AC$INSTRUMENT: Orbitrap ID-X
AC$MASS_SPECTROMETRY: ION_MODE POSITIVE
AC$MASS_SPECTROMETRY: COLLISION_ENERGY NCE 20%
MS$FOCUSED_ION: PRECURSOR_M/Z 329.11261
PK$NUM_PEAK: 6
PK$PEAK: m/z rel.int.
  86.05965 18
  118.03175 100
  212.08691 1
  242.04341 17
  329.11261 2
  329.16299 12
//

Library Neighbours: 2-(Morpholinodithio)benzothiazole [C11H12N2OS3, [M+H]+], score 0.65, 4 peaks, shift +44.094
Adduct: [M+H]+
Neutral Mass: 328.1046
Formula: C18H17FN2OS
Smiles: CC(=O)NCCSc1c(-c2ccc(F)cc2)[nH]c2ccccc12
Name: N-[2-[[2-(4-fluorophenyl)-1H-indol-3-yl]sulfanyl]ethyl]acetamide
